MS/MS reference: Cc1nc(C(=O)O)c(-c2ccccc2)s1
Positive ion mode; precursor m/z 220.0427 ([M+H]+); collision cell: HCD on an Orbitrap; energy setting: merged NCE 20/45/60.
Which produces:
STRONG (> 30 %): [89.0383,133.0105,220.0427]
MEDIUM (5–30 %): [58.9948,151.0211,161.0054,202.0322]
WEAK (≤ 5 %): [116.0493,174.0372]
